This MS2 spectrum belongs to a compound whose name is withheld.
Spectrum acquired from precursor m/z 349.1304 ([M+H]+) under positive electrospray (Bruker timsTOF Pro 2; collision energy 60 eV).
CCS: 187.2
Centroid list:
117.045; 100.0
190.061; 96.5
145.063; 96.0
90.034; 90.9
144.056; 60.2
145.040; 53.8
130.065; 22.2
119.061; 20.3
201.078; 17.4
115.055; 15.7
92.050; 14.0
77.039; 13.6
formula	C19H16N4O3
smiles	O=C(O)C1Cc2ccccc2CN1C(=O)c1cccc(-n2cncn2)c1
